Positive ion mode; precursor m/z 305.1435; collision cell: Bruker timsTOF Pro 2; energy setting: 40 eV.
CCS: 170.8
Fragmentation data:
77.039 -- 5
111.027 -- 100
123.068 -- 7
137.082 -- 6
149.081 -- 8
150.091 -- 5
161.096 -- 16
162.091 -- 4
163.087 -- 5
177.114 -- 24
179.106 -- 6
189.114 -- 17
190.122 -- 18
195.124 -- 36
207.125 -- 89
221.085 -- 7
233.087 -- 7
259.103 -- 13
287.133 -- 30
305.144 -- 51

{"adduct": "[M+H]+", "neutral_mass": "304.1358", "precursor_ion": "C15H21N4OS+", "formula": "C15H20N4OS", "rdbe": "8", "groups": "alcohol; aniline nitrogen; pyrrolidine; thiophene; pyrimidine", "smiles": "OCC1CCCN1c1cc(NCCc2cccs2)ncn1", "name": "[1-(6-{[2-(thiophen-2-yl)ethyl]amino}pyrimidin-4-yl)pyrrolidin-2-yl]methanol"}
